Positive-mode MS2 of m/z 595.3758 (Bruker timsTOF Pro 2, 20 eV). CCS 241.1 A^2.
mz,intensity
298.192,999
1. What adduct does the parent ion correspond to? [2M+H]+
2. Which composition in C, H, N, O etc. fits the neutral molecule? C18H23N3O
3. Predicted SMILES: CC(C)(C)c1cccc(C(=O)NC2CCc3cn[nH]c3C2)c1
